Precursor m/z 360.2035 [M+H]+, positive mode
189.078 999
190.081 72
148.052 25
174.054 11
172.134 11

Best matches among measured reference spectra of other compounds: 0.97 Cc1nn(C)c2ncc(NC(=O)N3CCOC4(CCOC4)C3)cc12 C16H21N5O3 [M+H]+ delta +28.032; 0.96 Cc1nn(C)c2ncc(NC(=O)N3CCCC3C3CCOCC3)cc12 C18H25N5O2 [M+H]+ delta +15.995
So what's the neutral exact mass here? 359.1957
What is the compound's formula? C18H25N5O3
SMILES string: Cc1nn(C)c2ncc(NC(=O)N3CC(C)OC4(CCOCC4)C3)cc12
Instrument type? Bruker timsTOF Pro 2
Collision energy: 40 eV
CCS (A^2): 196.7
